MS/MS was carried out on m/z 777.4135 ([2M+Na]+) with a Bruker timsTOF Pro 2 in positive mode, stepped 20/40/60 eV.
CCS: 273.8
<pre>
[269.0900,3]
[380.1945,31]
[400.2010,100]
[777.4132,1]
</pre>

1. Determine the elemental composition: C20H28FN3O3
2. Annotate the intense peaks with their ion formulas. 400.2010 C20H28FN3NaO3+, 380.1945 C20H27N3NaO3+, 269.0900 C13H14N2NaO3+
3. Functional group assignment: amide, urea, benzene ring, morpholine
4. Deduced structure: CC1(F)CCCCN(C(=O)NC(C(=O)N2CCOCC2)c2ccccc2)C1
